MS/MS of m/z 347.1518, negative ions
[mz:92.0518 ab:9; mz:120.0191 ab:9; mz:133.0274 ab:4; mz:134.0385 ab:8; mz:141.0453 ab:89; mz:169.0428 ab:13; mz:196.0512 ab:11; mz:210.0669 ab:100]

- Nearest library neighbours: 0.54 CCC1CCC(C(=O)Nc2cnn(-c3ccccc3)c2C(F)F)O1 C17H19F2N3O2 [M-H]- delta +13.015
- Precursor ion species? [M-H]-
- Candidate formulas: C20H20N4O2 (+1.3 ppm), C12H24F4N4OS (-4.6 ppm), C11H23F3N4O5 (-8.6 ppm), C16H16N10 (+9.0 ppm); 61 CHNOPSFCl formulas within 10 ppm
- Empirical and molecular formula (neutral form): C20H20N4O2
- MS2 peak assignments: 210.0669 C12H8N3O-, 196.0512 C11H6N3O-, 141.0453 C9H5N2-, 120.0191 C5H2N3O-, 92.0518 C6H6N-
- SMILES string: O=C1c2cnn(-c3ccccc3)c2CN1CC(=O)N1C2C=CCC1CC2
- Instrument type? Bruker timsTOF Pro 2
- Collision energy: 60 eV
- Collision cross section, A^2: 186.5
